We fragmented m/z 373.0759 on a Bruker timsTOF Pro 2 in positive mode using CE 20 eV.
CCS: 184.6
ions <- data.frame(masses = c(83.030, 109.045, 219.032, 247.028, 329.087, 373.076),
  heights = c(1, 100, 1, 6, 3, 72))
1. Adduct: [M+H]+
2. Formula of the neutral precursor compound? C19H14ClFN2O3
3. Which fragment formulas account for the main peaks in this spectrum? 109.045 C7H6F+
4. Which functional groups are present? ester, benzene ring, aryl fluoride, aryl chloride
5. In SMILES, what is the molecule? c1ccc(F)c(COC(=O)c2nn(-c3ccc(Cl)cc3)c(C)cc2=O)c1
